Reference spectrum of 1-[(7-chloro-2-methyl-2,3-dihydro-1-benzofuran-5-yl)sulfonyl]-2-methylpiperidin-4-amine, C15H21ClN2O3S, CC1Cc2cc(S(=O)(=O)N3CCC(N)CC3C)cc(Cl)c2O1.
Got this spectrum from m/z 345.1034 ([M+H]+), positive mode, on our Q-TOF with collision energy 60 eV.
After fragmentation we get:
183.0213 [0.17]
167.0265 [0.43] [C9H8ClO+]
139.0315 [0.12] [C8H8Cl+]
132.0572 [0.37]
131.0495 [0.30] [C9H7O+]
103.0544 [1.00] [C8H7+]
77.0385 [0.38] [C6H5+]
